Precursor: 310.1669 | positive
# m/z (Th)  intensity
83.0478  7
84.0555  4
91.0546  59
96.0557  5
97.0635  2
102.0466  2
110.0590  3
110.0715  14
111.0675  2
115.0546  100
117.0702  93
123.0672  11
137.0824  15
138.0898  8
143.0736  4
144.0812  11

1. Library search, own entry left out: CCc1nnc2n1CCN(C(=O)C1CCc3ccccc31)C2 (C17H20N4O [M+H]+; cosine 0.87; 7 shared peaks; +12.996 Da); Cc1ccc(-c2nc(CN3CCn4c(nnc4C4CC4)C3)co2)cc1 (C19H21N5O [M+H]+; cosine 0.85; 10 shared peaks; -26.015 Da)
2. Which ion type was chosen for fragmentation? [M+H]+
3. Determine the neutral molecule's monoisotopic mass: 309.1590
4. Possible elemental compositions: C9H21ClFN9 (+1.2 ppm), C17H19N5O (+2.1 ppm), C13H24FNO6 (+2.8 ppm); 22 CHNOPSFCl formulas within 10 ppm
5. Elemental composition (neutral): C17H19N5O
6. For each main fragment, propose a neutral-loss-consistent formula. 144.0812 C10H10N+, 143.0736 C10H9N+, 137.0824 C6H9N4+, 123.0672 C5H7N4+, 110.0715 C5H8N3+, 96.0557 C4H6N3+, 91.0546 C7H7+, 84.0555 C3H6N3+
7. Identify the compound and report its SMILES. Cc1ccc(-c2nc(CN3CCn4c(C)nnc4C3)co2)cc1
8. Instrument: Bruker timsTOF Pro 2
9. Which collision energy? 60 eV
10. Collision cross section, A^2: 169.0
